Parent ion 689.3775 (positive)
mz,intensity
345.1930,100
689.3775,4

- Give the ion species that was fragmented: [2M+H]+
- What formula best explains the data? C18H24N4O3
- Which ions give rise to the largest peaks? 345.1930 C18H25N4O3+
- Instrument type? Bruker timsTOF Pro 2
- CE: 20 eV
- Collision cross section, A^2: 249.1
